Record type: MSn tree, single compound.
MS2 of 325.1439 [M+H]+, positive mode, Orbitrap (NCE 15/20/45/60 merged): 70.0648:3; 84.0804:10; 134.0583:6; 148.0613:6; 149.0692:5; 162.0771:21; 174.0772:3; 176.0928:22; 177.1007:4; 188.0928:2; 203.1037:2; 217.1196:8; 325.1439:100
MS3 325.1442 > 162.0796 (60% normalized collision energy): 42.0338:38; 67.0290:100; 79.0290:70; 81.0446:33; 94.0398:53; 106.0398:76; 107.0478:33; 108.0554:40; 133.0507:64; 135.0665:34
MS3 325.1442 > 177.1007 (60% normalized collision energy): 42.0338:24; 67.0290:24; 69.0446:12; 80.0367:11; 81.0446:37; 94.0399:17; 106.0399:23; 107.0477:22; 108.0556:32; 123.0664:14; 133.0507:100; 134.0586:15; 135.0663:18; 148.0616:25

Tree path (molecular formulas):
C13H21N6O2S+ -(C5H10NO2S)-> C8H11N5+
Question: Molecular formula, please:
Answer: C13H20N6O2S
Question: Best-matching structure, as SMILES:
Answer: CN(C1CCN(c2ncnc3ncn(C)c23)CC1)S(C)(=O)=O
